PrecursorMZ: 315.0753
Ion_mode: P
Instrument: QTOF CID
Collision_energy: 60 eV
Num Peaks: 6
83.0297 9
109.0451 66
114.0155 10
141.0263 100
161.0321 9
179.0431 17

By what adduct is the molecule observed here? [M+H]+. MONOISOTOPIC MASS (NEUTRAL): 314.0678. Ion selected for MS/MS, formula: C14H11F4N2O2+. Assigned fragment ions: 179.0431 C6H6F3N2O+; 161.0321 C6H4F3N2+; 141.0263 C6H3F2N2+; 114.0155 C5H2F2N+; 109.0451 C7H6F+. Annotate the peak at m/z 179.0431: C6H6F3N2O+. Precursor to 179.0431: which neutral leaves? C8H5FO. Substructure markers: 109.0451 = fluorobenzyl. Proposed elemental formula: C14H10F4N2O2. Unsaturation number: 9. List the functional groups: amide, benzene ring, pyridine, trifluoromethyl, aryl fluoride. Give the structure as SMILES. c1cc(CC(=O)Nc2cc(C(F)(F)F)c[nH]c2=O)ccc1F.
